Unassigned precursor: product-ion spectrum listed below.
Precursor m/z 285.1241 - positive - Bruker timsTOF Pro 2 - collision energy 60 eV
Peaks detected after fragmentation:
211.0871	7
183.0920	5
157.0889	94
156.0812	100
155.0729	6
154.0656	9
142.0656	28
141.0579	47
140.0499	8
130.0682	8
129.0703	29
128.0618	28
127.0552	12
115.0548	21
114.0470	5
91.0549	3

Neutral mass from [M+H]+: 285.1241 - 1.0073 = 284.1168 Da.
Mass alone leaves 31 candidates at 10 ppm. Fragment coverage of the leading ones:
C16H16N2O3 +2.6 ppm, 98%
C14H13FN6 -6.2 ppm, 98%
C10H17N6O2P +6.2 ppm, 96%
C9H13FN8O2 +8.0 ppm, 98%
The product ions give C16H16N2O3 and C14H13FN6 the same support; formula: C16H16N2O3 (+2.6 ppm, RDBE 10).
Annotated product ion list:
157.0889 C11H11N+, loss of C5H6NO3
156.0812 C11H10N+, loss of C5H7NO3
154.0656 C11H8N+, loss of C5H9NO3
142.0656 C10H8N+, loss of C6H9NO3
141.0579 C10H7N+, loss of C6H10NO3
140.0499 C10H6N+, loss of C6H11NO3
127.0552 C10H7+, loss of C6H10N2O3
We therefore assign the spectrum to Cc1ccc2cc(C(=O)NC3(C(=O)O)CC3)c(C)nc2c1, a compound of formula C16H16N2O3.
